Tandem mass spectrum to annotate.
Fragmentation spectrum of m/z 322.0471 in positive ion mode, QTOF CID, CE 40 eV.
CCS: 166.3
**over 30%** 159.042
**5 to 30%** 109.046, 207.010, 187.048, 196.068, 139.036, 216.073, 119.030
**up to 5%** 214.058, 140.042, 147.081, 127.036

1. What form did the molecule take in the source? [M+H]+
2. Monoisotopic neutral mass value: 321.0395
3. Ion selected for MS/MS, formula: C11H11F3N3O3S+
4. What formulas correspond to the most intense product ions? 159.042 C8H6F3+; 127.036 C7H5F2+
5. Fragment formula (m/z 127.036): C7H5F2+
6. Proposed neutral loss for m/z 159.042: C3H5N3O3S
7. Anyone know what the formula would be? C11H10F3N3O3S
8. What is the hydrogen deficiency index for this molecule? 7
9. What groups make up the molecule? aniline nitrogen; sulfonamide; benzene ring; trifluoromethyl
10. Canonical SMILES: Cc1nc(NS(=O)(=O)c2ccc(C)c(C(F)(F)F)c2)no1
11. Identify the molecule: 4-methyl-N-(5-methyl-1,2,4-oxadiazol-3-yl)-3-(trifluoromethyl)benzene-1-sulfonamide
